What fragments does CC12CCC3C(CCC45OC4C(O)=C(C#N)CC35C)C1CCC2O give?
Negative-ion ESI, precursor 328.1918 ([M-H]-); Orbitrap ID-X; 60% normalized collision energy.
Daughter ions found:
65.0029 51 C4HO-
92.0138 100 C5H2NO-
109.0655 10 C7H9O-
117.0581 4 C8H7N-
119.0373 9 C7H5NO-
123.0812 27 C8H11O-
145.0529 8 C9H7NO-
177.1281 28 C12H17O-
196.0763 4 C13H10NO-
231.1380 4 C15H19O2-
233.1539 61 C15H21O2-
235.1696 38 C15H23O2-
266.1540 7 C18H20NO-
268.1698 9 C18H22NO-
280.1697 11 C19H22NO-
282.1854 20 C19H24NO-
294.1489 15 C19H20NO2-
300.1961 4 C19H26NO2-
310.1800 6 C20H24NO2-
328.1909 5 C20H26NO3-
